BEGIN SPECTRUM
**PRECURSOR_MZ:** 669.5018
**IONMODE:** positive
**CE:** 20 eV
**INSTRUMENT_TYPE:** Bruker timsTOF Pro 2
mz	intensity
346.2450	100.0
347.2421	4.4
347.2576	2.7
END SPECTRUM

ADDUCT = [2M+Na]+
NEUTRAL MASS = 323.2573
FORMULA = C18H33N3O2
